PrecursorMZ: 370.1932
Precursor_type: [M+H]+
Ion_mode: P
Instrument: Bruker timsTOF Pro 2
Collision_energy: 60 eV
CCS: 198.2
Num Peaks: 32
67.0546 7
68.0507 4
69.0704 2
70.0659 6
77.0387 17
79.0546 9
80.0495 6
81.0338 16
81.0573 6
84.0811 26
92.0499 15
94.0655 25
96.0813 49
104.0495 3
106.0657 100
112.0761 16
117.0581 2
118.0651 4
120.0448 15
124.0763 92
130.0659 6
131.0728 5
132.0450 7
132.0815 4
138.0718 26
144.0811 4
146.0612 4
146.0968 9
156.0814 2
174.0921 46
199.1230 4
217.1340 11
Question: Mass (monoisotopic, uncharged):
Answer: 369.1853
Question: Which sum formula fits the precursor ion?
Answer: C21H25FN3O2+
Question: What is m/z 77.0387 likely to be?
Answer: C6H5+
Question: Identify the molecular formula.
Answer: C21H24FN3O2
Question: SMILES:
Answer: c1cccc(NC(=O)C2CCN(CC(=O)Nc3cc(F)ccc3C)CC2)c1
Question: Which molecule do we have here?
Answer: 1-{[(5-fluoro-2-methylphenyl)carbamoyl]methyl}-N-phenylpiperidine-4-carboxamide
